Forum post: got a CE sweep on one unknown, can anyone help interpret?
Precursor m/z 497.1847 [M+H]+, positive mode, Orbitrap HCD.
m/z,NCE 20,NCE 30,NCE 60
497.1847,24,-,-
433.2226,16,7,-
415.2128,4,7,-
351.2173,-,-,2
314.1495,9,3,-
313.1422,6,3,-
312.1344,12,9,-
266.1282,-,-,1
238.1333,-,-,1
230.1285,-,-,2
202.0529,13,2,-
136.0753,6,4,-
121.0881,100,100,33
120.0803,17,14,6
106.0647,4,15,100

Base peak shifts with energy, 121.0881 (C8H11N+) first, then 106.0647 (C7H8N+) at the top of the ramp.
For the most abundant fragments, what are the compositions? 312.1344 C17H18N3O3+; 121.0881 C8H11N+; 120.0803 C8H10N+; 106.0647 C7H8N+
Assigned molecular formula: C25H28N4O5S
Inferred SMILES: CCCc1nn2c(c1-c1ccc(OC)c(S(=O)(=O)Nc3ccc(CC)cc3)c1)NC(=O)CCC2=O
